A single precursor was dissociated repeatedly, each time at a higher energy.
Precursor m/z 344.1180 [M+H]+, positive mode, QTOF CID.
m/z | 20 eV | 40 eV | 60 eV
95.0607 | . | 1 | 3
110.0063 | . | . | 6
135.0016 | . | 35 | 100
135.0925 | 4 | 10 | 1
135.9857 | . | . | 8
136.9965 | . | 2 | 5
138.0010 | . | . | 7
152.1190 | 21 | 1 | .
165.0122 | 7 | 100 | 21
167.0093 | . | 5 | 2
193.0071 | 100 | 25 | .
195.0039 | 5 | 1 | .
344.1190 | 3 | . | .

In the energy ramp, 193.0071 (C8H5N2O2S+) starts as the base peak and 135.0016 (C6H3N2S+) ends as it.
FORMULA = C16H17N5O2S
SMILES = c1csc2ncn(CC(=O)N3CCCC3c3cnn(C)c3)c(=O)c12
